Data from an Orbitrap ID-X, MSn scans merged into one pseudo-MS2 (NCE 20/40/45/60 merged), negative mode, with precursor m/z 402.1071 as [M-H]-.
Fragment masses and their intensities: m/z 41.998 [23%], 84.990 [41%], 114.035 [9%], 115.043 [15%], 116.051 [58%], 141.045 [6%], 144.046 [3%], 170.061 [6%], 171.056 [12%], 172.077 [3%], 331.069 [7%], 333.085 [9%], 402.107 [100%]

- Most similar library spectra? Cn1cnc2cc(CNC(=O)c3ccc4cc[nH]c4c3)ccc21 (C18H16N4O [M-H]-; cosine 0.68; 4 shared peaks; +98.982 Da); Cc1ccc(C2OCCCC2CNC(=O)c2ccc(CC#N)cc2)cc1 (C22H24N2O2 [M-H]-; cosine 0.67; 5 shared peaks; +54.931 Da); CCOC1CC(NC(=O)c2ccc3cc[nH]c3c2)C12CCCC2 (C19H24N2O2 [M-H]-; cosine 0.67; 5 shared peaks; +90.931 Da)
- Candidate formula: C20H16F3N3O3
- Functional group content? amide, lactam, benzene ring, indole, piperazine, trifluoromethyl
- Deduced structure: O=C1NCCN(C(=O)c2ccc3cc[nH]c3c2)C1c1ccc(OC(F)(F)F)cc1
